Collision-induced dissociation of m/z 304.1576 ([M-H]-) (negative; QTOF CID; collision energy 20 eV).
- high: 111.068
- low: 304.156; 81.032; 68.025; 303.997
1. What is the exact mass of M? 305.1652
2. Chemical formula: C15H20FN5O
3. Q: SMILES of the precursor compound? Cc1cc(C(C)NC(=O)N(C)Cc2nnc[nH]2)cc(C)c1F
4. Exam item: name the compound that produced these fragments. 1-[1-(4-fluoro-3,5-dimethylphenyl)ethyl]-3-methyl-3-[(4H-1,2,4-triazol-3-yl)methyl]urea
